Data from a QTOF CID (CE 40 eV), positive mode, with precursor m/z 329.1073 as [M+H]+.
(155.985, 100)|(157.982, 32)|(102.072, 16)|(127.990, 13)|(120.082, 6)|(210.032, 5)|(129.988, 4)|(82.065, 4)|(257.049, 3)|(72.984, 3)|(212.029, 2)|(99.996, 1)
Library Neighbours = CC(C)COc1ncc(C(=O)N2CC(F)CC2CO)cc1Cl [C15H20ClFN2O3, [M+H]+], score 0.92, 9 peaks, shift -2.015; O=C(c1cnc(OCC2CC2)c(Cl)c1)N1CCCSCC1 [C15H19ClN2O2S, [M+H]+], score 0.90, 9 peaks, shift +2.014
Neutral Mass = 328.0990
Candidate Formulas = C7H16F4N4O6 (-1.7 ppm), C14H23Cl2FO3 (-2.5 ppm), C15H18ClFN2O3 (+3.1 ppm), C23H17Cl (-5.7 ppm), C15H20O6S (+6.0 ppm); 72 CHNOPSFCl formulas within 10 ppm
Formula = C15H18ClFN2O3
Fragments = 257.049 C11H11ClFN2O2+; 210.032 C10H9ClNO2+; 155.985 C6H3ClNO2+; 127.990 C5H3ClNO+; 120.082 C5H11FNO+; 102.072 C5H9FN+; 82.065 C5H8N+
Smiles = O=C(c1cnc(OCC2CC2)c(Cl)c1)N1CC(F)CC1CO
Name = [(2S,4S)-1-[5-chloro-6-(cyclopropylmethoxy)pyridine-3-carbonyl]-4-fluoropyrrolidin-2-yl]methanol
